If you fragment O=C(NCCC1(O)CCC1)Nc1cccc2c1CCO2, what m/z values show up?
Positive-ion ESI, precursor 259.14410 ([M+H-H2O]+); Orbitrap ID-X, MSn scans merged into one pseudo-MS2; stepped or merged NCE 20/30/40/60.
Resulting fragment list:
#m/z (Th)	INTENSITY	Annotation
53.03871	6	C4H5+
79.05430	18	C6H7+
81.06988	12	C6H9+
91.05424	17	C7H7+
98.09633	8	C6H12N+
106.06517	5	C7H8N+
118.06510	6	C8H8N+
146.06007	8	C9H8NO+
148.07567	5	C9H10NO+
162.05501	9	C9H8NO2+
174.05504	21	C10H8NO2+
191.08156	100	C10H11N2O2+
259.14425	79	C15H19N2O2+
